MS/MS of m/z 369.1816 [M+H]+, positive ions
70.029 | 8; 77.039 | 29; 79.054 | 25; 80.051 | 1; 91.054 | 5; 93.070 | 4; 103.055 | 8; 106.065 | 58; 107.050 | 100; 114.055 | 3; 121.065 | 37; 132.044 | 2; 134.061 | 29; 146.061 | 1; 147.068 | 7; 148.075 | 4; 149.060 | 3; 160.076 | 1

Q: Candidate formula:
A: C21H24N2O4
Q: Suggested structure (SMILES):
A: Cc1c(NC(=O)CCc2ccccc2O)cccc1C(=O)N1CCOCC1
Q: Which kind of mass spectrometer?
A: Bruker timsTOF Pro 2
Q: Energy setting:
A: 60 eV
Q: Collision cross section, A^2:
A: 189.9
